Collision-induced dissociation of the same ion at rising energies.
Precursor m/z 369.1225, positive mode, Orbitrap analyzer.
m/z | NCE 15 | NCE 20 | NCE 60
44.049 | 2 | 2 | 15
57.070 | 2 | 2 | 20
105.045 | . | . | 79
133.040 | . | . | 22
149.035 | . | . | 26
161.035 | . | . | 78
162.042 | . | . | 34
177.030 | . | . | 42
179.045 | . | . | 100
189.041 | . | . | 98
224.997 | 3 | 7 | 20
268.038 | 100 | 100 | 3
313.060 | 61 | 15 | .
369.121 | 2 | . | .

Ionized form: [M+H]+. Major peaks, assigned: 313.060 C11H13N4O5S+; 268.038 C10H10N3O4S+; 224.997 C8H5N2O4S+; 162.042 C8H6N2O2+; 161.035 C8H5N2O2+; 133.040 C7H5N2O+; 57.070 C4H9+; 44.049 C2H6N+. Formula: C15H20N4O5S. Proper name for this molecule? N-tert-butyl-2-(2,3-dioxo-1,2,3,4-tetrahydroquinoxaline-6-sulfonamido)propanamide. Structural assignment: O=S(=O)(NC(C)C(=O)NC(C)(C)C)c1ccc2[nH]c(=O)c(=O)[nH]c2c1.
